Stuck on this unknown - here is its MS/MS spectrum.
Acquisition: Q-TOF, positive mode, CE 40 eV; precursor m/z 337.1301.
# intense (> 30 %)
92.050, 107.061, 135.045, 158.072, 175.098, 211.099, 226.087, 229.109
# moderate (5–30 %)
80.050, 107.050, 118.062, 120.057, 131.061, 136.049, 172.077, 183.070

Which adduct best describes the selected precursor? [M+H]+
What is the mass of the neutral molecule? 336.1222
Precursor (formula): C18H17N4O3+
Note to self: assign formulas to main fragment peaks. 229.109 C12H13N4O+, 175.098 C9H11N4+, 158.072 C9H8N3+, 135.045 C8H7O2+, 92.050 C6H6N+
What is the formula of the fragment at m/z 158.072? C9H8N3+
Interpret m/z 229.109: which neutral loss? C6H4O2
Which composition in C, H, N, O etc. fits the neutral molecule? C18H16N4O3
Calc. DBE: 13
Which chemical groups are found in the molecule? amide, benzene ring, pyridine, pyrazole
Putative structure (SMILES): O=C(Nc1ccnn1Cc1ccccn1)C1COc2ccccc2O1
